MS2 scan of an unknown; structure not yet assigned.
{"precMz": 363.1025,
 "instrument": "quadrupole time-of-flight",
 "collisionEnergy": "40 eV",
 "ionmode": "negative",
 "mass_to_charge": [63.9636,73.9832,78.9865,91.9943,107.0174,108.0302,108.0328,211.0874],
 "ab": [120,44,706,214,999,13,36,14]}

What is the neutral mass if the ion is [M-H]-? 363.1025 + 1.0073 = 364.1098 Da.
Accurate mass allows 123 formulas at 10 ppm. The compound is C17H20N2O5S (+1.3 ppm, 9 rings plus double bonds).
How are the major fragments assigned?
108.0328 C5H4N2O-, loss of C12H15O4S
107.0174 C3H7O2S-, loss of C14H12N2O3
91.9943 C2H4O2S-, loss of C15H15N2O3
78.9865 CH3O2S-, loss of C16H16N2O3
73.9832 C2H2OS-, loss of C15H17N2O4
63.9636 O2S-, loss of C17H19N2O3
Substructure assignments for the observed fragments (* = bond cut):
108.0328 *Nc1ccc(O*)nc1
107.0174 *C(C)S(C)(=O)=O
78.9865 *S(C)(=O)=O
Record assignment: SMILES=COc1cc(C)ccc1Oc1ccc(NC(=O)C(C)S(C)(=O)=O)cn1; formula=C17H20N2O5S
